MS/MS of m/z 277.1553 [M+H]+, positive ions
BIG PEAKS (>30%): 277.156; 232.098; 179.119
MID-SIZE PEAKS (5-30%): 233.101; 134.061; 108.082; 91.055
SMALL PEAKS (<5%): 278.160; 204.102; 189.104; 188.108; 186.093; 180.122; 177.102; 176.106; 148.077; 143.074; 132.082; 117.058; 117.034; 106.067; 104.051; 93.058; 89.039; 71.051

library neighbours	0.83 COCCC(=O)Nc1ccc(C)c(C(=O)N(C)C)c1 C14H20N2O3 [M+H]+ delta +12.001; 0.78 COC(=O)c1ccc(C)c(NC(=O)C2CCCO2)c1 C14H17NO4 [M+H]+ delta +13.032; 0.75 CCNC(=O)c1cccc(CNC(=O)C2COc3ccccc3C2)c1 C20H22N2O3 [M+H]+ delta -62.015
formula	C15H20N2O3
precursor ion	C15H21N2O3+
neutral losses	C2H7N (dimethylamine or ethylamine) to 232.098
smiles	CCNC(=O)c1ccc(C)c(NC(=O)C2CCCO2)c1
name	(2R)-N-[5-(ethylcarbamoyl)-2-methylphenyl]oxolane-2-carboxamide
instrument	Bruker timsTOF Pro 2
collision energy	20/40/60 eV combined
ccs	169.0
